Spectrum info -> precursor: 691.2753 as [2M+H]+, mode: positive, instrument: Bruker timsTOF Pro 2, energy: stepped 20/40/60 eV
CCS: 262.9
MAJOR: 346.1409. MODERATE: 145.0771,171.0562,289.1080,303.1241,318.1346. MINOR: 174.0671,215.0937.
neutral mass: 345.1338
precursor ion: C36H31N14O2+
fragments: 346.1409 C18H16N7O+; 171.0562 C10H7N2O+; 145.0771 C9H9N2+
formula: C18H15N7O
rdbe: 15
groups: amide; benzene ring; pyrazole
smiles: c1nn(-c2ccccc2)cc1C(=O)Nc1cccc(-c2nnnn2C)c1
